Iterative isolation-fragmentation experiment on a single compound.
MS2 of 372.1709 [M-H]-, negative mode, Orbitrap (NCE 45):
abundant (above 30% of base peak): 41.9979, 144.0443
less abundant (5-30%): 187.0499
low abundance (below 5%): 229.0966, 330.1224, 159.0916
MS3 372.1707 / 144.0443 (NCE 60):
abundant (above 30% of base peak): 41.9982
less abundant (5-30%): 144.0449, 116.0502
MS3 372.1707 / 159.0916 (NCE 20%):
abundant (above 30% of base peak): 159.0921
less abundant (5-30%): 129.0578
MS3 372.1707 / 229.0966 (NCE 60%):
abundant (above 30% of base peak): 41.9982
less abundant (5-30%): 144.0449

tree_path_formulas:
C23H22N3O2-, minus C14H16N2O gives C9H6NO-
C23H22N3O2-, minus C13H11NO2 gives C10H11N2-
C23H22N3O2-, minus C10H9N gives C13H13N2O2-
What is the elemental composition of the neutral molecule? C23H23N3O2. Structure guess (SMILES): CC(C)n1cc(C(=O)NCCc2c[nH]c3ccccc23)c2ccccc2c1=O.
